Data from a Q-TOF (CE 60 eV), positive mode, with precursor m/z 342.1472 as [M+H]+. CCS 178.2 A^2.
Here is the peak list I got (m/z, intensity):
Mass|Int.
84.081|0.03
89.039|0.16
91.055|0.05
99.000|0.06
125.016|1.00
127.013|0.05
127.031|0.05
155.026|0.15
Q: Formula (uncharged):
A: C17H24ClNO4
Q: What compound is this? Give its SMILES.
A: COCC1CN(C(=O)Cc2cc(Cl)ccc2OC)CC(C)(C)O1
